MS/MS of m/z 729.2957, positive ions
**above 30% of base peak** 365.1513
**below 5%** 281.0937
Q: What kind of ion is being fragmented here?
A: [2M+H]+
Q: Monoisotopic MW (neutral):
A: 364.1435
Q: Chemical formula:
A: C18H21FN2O5
Q: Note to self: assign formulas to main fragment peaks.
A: 281.0937 C13H14FN2O4+
Q: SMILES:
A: O=C(O)CN(C(=O)c1cc(N2CCCC2=O)ccc1F)C1CCOCC1
Q: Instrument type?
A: Bruker timsTOF Pro 2
Q: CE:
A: 20 eV
Q: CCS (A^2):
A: 255.0
